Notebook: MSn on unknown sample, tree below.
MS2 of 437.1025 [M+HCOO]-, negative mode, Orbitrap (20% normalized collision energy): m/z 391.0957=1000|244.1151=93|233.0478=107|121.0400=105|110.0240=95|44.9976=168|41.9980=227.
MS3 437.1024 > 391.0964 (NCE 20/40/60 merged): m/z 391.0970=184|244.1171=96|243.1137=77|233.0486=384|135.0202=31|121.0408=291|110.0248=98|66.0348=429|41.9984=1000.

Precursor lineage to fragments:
C22H18ClN4O4- -(CH2O2)-> C21H16ClN4O2-
- Molecular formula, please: C21H17ClN4O2
- Assigned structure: O=C(NCc1cccc(Cl)c1)c1cccn1Cc1nc(-c2ccccc2)no1
